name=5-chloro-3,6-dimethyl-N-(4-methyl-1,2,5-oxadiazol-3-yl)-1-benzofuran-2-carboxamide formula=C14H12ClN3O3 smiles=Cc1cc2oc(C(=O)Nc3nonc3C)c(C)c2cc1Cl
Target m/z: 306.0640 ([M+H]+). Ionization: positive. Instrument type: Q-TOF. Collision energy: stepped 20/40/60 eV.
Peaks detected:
S (above 30% of base peak): 207.0218 | M (5-30%): 115.0552; 151.0319; 306.0655; 116.0625; 181.0424; 276.0674 | W (below 5%): 249.0435
